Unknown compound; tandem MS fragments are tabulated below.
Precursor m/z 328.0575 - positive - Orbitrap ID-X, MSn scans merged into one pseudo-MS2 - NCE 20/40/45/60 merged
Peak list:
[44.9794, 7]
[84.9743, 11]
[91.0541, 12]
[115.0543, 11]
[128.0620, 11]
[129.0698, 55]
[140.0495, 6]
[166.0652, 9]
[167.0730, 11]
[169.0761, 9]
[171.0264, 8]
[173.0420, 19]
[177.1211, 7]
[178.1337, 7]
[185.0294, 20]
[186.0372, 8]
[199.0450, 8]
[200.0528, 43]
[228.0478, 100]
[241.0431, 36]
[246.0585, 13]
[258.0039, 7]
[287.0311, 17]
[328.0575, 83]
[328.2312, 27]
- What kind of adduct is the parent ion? [M+H]+
- Give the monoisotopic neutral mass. 327.0500
- Determine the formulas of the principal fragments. 287.0311 C14H11N2OS2+; 258.0039 C13H8NOS2+; 241.0431 C13H9N2OS+; 91.0541 C7H7+; 44.9794 CHS+
- Empirical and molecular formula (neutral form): C16H13N3OS2
- Structural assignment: CC1=Nn2c(nc3cc(-c4ccc(C)cc4)sc3c2=O)SC1
- What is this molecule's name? 3-methyl-8-(4-methylphenyl)-2H,6H-thieno[3',2':4,5]pyrimido[2,1-b][1,3,4]thiadiazin-6-one
